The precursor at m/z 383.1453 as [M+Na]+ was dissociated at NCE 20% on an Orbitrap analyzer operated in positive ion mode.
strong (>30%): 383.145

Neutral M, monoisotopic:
360.1573
Which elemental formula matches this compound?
C20H24O6
